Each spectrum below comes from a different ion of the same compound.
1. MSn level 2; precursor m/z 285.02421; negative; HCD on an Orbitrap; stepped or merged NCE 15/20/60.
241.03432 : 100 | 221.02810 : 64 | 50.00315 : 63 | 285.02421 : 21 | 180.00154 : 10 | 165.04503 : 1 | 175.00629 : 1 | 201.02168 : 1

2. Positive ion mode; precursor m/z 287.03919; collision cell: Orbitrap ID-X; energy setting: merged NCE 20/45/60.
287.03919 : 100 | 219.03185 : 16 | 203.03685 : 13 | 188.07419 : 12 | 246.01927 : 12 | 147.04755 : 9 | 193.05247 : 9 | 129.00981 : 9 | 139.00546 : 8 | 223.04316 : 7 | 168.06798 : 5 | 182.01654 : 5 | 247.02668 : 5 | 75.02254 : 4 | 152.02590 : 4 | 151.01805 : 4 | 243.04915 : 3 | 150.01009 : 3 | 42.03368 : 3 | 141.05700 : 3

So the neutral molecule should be 286.0315 from 285.02421 as [M-H]-, 286.0319 from 287.03919 as [M+H]+.
1. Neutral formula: C12H9ClF2N2O2
2. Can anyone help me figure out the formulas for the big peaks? from the [M-H]- precursor, 241.03432 C11H8ClF2N2-, 221.02810 C11H7ClFN2-
3. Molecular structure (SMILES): Cc1nn(-c2cccc(Cl)c2)c(C(F)F)c1C(=O)O
